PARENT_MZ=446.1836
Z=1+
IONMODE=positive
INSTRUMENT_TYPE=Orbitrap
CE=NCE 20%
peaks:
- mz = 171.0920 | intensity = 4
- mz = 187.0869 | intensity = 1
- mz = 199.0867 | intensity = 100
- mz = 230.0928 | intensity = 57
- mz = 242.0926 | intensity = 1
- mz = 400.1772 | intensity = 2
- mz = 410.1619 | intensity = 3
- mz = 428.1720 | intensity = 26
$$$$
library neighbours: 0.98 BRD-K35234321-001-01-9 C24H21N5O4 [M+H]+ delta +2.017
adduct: [M+H]+
formula: C24H23N5O4
rdbe: 16
class: Benzodiazines
np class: Alkaloids / Anthranilic acid alkaloids / Quinazoline alkaloids
groups: lactam; alcohol; secondary amine; benzene ring; pyrimidine
smiles: CC1NC2N(C1=O)c1ccccc1C2(O)CC1C(=O)NC(C)c2nc3ccccc3c(=O)n21
name: Fumiquinazoline a
main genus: Aspergillus
